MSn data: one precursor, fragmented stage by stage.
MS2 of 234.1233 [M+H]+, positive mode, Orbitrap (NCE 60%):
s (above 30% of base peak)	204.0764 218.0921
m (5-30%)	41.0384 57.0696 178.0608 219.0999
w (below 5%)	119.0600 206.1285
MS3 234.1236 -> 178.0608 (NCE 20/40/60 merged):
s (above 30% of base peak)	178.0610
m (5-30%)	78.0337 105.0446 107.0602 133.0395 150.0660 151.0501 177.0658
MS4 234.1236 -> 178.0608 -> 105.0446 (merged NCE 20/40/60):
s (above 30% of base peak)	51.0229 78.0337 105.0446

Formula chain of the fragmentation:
C12H16N3O2+ -(C4H8)-> C8H8N3O2+
Formula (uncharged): C12H15N3O2. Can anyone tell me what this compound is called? 3-tert-butyl-1-methyl-1H-pyrazolo[3,4-b]pyridine-5-carboxylic acid. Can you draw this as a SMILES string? Cn1nc(C(C)(C)C)c2cc(C(=O)O)cnc21.
